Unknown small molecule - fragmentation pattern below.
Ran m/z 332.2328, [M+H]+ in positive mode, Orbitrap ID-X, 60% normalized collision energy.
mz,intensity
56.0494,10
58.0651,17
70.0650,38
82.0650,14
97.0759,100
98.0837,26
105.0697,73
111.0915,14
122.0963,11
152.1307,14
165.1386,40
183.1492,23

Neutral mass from [M+H]+: 332.2328 - 1.0073 = 331.2255 Da.
7 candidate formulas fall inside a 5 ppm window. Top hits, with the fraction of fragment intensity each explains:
C14H30ClN7 +1.2 ppm, 75%
C19H29N3O2 -1.4 ppm, 100%
C12H26FN9O +3.3 ppm, 100%
C12H29N9S -3.4 ppm, 94%
C16H30FN3O3 -4.8 ppm, 81%
Candidate C19H29N3O2 preferred (-1.4 ppm, RDBE 7); candidates such as C12H26FN9O achieve the same coverage only with more heteroatom kinds.
Fragment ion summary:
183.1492 C10H19N2O+, loss of C9H11NO
165.1386 C10H17N2+, loss of C9H13NO2
152.1307 C9H16N2+, loss of C10H14NO2
111.0915 C6H11N2+, loss of C13H19NO2
105.0697 C8H9+, loss of C11H21N3O2
98.0837 C5H10N2+, loss of C14H20NO2
97.0759 C5H9N2+, loss of C14H21NO2
70.0650 C4H8N+, loss of C15H22N2O2
58.0651 C3H8N+, loss of C16H22N2O2
Verdict: Cc1ccc(CNC(=O)CN2CCN(CC(O)C3CC3)CC2)cc1 (formula C19H29N3O2).
